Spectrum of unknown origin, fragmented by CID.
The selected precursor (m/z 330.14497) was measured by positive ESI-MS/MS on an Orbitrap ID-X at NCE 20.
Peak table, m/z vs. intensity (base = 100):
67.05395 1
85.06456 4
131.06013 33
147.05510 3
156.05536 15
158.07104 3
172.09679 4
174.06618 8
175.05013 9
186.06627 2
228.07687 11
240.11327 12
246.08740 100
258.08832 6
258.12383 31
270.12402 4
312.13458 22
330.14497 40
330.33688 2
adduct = [M+H]+
formula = C17H19N3O4
smiles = O=C(O)CCN(C(=O)c1nccc2cccnc12)C1CCOCC1
